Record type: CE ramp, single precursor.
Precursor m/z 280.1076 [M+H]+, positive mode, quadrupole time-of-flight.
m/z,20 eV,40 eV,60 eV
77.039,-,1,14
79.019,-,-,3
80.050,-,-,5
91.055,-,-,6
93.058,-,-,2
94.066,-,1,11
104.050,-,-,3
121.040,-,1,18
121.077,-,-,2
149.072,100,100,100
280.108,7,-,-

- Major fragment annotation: 149.072 C8H9N2O+; 121.040 C6H5N2O+
- Anyone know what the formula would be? C11H13F4N3O
- Molecular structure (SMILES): c12n[nH]c(C(=O)NCC(F)(F)C(F)F)c1CCCC2
